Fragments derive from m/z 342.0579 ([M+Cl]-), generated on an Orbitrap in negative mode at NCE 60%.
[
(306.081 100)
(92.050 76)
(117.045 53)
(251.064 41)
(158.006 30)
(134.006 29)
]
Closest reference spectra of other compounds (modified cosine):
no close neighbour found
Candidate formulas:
C13H11F2N5O2 (+1.4 ppm), C8H14F5N5S (-1.7 ppm), C16H13N5S (-2.2 ppm), C18H14ClN3 (+2.8 ppm); 21 CHNOPSFCl formulas within 5 ppm
Which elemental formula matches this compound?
C16H13N5S
Proposed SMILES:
Nc1[nH]nc(Nc2ccccc2)c1-c1nc2ccccc2s1
